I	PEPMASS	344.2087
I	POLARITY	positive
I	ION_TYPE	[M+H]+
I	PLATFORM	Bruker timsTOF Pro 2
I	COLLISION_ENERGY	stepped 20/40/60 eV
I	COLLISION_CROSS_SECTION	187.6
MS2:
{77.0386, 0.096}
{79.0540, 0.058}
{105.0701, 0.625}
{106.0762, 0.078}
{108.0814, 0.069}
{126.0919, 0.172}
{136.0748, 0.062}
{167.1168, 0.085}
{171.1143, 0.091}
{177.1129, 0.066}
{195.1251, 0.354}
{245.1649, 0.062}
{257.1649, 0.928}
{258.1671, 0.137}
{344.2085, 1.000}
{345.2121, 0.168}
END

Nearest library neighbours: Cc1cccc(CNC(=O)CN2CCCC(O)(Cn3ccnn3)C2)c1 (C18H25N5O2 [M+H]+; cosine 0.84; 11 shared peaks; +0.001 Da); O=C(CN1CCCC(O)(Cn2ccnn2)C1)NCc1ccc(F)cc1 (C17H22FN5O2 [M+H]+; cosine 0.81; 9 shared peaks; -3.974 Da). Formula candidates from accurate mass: C18H25N5O2 (+1.7 ppm), C15H29N5O2S (-8.1 ppm), C18H30FNO2S (+9.6 ppm); 29 CHNOPSFCl formulas within 10 ppm. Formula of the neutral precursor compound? C18H25N5O2. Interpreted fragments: 257.1649 C16H21N2O+; 195.1251 C9H15N4O+; 171.1143 C8H15N2O2+; 167.1168 C9H15N2O+; 126.0919 C7H12NO+; 108.0814 C7H10N+; 105.0701 C8H9+; 77.0386 C6H5+. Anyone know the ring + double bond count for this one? 9. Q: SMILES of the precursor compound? Cc1ccc(CNC(=O)CN2CCCC(O)(Cn3ccnn3)C2)cc1.
